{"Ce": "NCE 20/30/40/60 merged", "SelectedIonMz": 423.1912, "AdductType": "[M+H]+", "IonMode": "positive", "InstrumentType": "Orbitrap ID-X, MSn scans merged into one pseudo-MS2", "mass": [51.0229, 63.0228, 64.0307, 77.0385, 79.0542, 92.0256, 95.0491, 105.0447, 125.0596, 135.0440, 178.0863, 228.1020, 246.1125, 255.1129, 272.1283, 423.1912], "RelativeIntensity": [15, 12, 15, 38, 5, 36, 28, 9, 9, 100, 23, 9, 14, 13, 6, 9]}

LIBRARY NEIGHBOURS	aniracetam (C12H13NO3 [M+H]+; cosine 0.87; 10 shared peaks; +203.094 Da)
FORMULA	C24H26N2O5
PRECURSOR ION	C24H27N2O5+
SMILES	COc1ccc(C(=O)N2CCn3cccc3C2c2cc(OC)c(OC)c(OC)c2)cc1
